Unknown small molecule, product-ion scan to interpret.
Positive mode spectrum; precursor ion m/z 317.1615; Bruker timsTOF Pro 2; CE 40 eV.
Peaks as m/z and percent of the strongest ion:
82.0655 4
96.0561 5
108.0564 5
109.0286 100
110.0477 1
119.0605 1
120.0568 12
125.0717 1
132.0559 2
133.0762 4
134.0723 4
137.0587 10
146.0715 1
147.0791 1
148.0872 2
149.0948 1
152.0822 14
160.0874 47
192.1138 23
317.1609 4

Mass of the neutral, [M+H]+ basis: 317.1615 - 1.0073 = 316.1542 Da
Neutral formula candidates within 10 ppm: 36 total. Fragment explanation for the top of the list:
C9H20N10OS 0.0 ppm, 100%
C16H20N4O3 +2.2 ppm, 100%
C14H25N2O4P -3.1 ppm, 100%
C10H21N8O2P +5.4 ppm, 100%
Tied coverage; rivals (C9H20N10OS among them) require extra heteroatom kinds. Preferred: C16H20N4O3, +2.2 ppm, RDBE 9.
Peak-by-peak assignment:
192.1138 C10H14N3O+, loss of C6H7NO2
160.0874 C9H10N3+, loss of C7H11NO3
152.0822 C7H10N3O+, loss of C9H11NO2
120.0568 C6H6N3+, loss of C10H15NO3
109.0286 C6H5O2+, loss of C10H16N4O
Which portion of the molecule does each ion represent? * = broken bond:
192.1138 *CC1CC(OC)CN1c1ccncn1
160.0874 *CC1CC(*)CN1c1ccncn1
152.0822 *C(CN(*)c1ccncn1)OC
109.0286 *C(=O)c1cocc1C
Confirmed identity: N-{[(2R,4R)-4-methoxy-1-(pyrimidin-4-yl)pyrrolidin-2-yl]methyl}-4-methylfuran-3-carboxamide, C16H20N4O3, COC1CC(CNC(=O)c2cocc2C)N(c2ccncn2)C1
